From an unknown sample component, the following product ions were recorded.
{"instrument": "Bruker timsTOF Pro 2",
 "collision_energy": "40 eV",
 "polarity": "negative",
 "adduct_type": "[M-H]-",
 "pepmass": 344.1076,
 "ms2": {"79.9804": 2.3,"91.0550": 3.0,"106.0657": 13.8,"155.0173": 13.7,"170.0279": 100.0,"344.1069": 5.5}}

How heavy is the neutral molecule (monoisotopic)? 345.1147. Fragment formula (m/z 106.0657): C7H8N-. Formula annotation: C17H19N3O3S. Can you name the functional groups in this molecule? lactam; sulfonamide; benzene ring; pyridine. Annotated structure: Cc1ccccc1S(=O)(=O)NC1CC(=O)N(C)C1c1cccnc1.
